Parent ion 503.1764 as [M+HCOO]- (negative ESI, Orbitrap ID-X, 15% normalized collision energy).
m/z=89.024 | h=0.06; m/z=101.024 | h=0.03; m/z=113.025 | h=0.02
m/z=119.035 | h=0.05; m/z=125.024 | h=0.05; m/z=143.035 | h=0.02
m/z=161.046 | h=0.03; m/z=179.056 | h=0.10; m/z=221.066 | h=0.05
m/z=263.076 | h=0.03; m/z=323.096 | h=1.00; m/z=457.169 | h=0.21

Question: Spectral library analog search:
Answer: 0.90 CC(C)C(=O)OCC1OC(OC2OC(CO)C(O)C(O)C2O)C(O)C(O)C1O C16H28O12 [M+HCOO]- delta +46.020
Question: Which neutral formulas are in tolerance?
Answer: C21H30O11 (-1.3 ppm), C17H26F4N4O6 (-1.4 ppm), C17H27ClN8O5 (-2.4 ppm), C18H22F4N8O2 (-4.3 ppm), C13H22F4N10O4 (+4.4 ppm); 120 CHNOPSFCl formulas within 5 ppm
Question: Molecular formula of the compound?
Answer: C21H30O11
Question: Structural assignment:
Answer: C=CCc1ccc(OC2OC(COC3OC(CO)C(O)C(O)C3O)C(O)C(O)C2O)cc1
